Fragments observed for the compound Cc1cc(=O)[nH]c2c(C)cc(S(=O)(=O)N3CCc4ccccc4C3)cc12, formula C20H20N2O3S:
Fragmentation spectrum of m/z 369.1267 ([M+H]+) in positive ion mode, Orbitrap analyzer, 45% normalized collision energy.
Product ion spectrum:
strong (>30%): 132.0808 190.0864 173.0837 174.0915
medium (5-30%): 156.0808 189.0786 205.0735
weak (<5%): 238.0534
